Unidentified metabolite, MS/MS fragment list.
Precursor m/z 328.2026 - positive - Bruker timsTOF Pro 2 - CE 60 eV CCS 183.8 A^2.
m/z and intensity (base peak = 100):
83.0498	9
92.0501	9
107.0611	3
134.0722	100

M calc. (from [M+H]+): 328.2026 - 1.0073 = 327.1953 Da
formula_candidates=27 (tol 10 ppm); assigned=C19H25N3O2; error=+2.0 ppm; rdbe=9
Product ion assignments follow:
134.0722 C7H8N3+, loss of C12H18O2
92.0501 C6H6N+, loss of C13H20N2O2
83.0498 C5H7O+, loss of C14H19N3O
Fragment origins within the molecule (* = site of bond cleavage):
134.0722 *Nc1nc2ccccc2n1*
83.0498 *C1CCOCC1
Result: N-(1-cyclopentyl-1H-1,3-benzodiazol-2-yl)-2-(oxan-4-yl)acetamide | C19H25N3O2 | O=C(CC1CCOCC1)Nc1nc2ccccc2n1C1CCCC1
